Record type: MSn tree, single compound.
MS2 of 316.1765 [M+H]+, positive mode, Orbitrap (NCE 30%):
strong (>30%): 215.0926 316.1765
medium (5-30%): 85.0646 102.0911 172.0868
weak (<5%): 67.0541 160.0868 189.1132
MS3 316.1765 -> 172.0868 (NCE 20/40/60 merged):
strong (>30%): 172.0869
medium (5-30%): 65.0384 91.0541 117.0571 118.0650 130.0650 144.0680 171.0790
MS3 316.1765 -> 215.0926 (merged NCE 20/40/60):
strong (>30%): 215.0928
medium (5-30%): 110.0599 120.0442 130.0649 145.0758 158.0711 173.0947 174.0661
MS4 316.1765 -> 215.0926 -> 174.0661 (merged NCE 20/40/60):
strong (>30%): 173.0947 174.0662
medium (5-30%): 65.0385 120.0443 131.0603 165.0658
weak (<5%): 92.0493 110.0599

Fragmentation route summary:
C16H22N5O2+ -(C6H12N2O2)-> C10H10N3+
C16H22N5O2+ -(C5H11NO)-> C11H11N4O+ -(C2H3N)-> C9H8N3O+
1. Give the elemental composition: C16H21N5O2
2. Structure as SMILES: Cn1nccc1-c1ccc(CNC(=O)NC2CCOCC2)cn1
